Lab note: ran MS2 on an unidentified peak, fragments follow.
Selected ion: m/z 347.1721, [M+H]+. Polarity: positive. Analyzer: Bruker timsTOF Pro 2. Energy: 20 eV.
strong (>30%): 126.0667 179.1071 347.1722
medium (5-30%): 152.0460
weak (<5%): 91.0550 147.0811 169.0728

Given [M+H]+, one obtains M = 347.1721 - 1.0073 = 346.1648 Da.
Candidate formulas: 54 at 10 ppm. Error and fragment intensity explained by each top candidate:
C10H22N10O2S +0.1 ppm, 100%
C14H23FN4O5 -1.2 ppm, 100%
C17H22N4O4 +2.1 ppm, 100%
C15H27N2O5P -2.7 ppm, 100%
C12H23ClN8O2 +4.5 ppm, 100%
Parsimony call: C17H22N4O4 (+2.1 ppm, RDBE 9) beats C10H22N10O2S, which covers the fragments equally but needs more heteroatom kinds.
Observed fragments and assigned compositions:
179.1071 C11H15O2+, loss of C6H8N4O2
152.0460 C6H6N3O2+, loss of C11H17NO2
147.0811 C10H11O+, loss of C7H12N4O3
126.0667 C5H8N3O+, loss of C12H15NO3
Structure: CCOc1ccc(C(COC)NC(=O)Nc2cncnc2OC)cc1 (C17H22N4O4).
